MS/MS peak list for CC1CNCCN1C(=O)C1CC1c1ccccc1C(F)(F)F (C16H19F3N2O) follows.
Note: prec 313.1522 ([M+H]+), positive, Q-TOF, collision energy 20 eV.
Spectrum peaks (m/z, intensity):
{"mz_array": [313.1530, 101.1076, 213.0529, 293.1464, 256.0956, 193.0466, 273.1407, 296.1258, 253.1339, 99.0921, 270.1108, 127.0868],
 "intensity_array": [1000, 750, 597, 194, 141, 137, 90, 74, 59, 54, 43, 28],
 "assignment": ["C16H20F3N2O+", "C5H13N2+", "C11H8F3O+", "C16H19F2N2O+", "C13H13F3NO+", "C11H7F2O+", "C16H18FN2O+", "C16H17F3NO+", "C16H17N2O+", "C5H11N2+", "C14H15F3NO+", "C6H11N2O+"]}
